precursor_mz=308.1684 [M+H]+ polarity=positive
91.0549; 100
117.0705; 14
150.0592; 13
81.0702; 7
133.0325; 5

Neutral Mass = 307.1606
Candidate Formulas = C17H25NO2S (+1.7 ppm), C14H26FNO3S (-2.0 ppm), C9H21N7O5 (+2.3 ppm), C10H22FN7OS (+6.7 ppm), C9H22ClN9O (-8.0 ppm); 17 CHNOPSFCl formulas within 10 ppm
Formula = C17H25NO2S
Fragments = 150.0592 C5H12NO2S+; 133.0325 C5H9O2S+; 117.0705 C9H9+; 91.0549 C7H7+; 81.0702 C6H9+
Name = 2-{[(2-cyclobutyl-1-phenylethyl)amino]methyl}-1lambda6-thiolane-1,1-dione
Smiles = O=S1(=O)CCCC1CNC(CC1CCC1)c1ccccc1
Instrument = Bruker timsTOF Pro 2
Collision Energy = 40 eV
Ccs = 174.7
